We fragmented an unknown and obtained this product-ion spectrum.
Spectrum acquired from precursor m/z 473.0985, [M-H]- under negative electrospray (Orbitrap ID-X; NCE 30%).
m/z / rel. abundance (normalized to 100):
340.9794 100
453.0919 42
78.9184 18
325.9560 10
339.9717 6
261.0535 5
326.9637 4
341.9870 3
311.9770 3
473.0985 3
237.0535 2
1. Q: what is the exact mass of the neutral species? 474.1067
2. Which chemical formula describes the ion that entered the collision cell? C22H23BrFN4O2-
3. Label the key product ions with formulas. 453.0919 C22H22BrN4O2-; 340.9794 C15H8BrN3O2-; 78.9184 Br-
4. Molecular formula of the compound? C22H24BrFN4O2
5. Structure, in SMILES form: COc1cc2c(Nc3ccc(Br)cc3F)ncnc2cc1OCC1CCN(C)CC1
6. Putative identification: Vandetanib
